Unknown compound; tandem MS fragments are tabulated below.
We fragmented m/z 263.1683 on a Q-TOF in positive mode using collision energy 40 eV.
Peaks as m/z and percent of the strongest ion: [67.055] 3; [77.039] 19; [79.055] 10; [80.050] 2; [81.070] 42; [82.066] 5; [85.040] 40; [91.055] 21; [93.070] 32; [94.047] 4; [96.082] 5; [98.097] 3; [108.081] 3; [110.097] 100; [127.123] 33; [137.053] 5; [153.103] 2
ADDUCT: [M+H]+
FORMULA: C11H20F2N4O
SMILES: NCC(F)(F)CNC(=O)N1CC(N)C2(CCC2)C1
NAME: 8-amino-N-(3-amino-2,2-difluoropropyl)-6-azaspiro[3.4]octane-6-carboxamide
